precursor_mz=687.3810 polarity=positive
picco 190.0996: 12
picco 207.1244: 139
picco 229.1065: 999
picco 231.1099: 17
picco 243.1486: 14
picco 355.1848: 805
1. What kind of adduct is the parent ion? [2M+Na]+
2. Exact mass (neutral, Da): 332.1961
3. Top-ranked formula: C16H24N6O2
4. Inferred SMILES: CC(C)(C)c1nc(CN2CCCC(c3cc(C(N)=O)[nH]n3)C2)no1
5. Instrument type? Bruker timsTOF Pro 2
6. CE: 40 eV
7. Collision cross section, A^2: 256.4
